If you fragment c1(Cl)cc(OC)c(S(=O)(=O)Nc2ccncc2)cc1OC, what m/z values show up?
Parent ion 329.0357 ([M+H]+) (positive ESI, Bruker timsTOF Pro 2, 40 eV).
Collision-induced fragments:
{"x": [94.053, 298.989, 157.007, 108.057, 141.011, 93.045, 77.039, 143.026, 67.042, 111.000, 138.994, 155.998, 125.987, 187.016, 99.056, 124.052, 159.023, 154.990, 171.021], "RelativeIntensity": [100, 85, 43, 40, 34, 28, 24, 19, 19, 17, 16, 15, 15, 12, 12, 11, 10, 9, 8]}
CCS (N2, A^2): 175.9
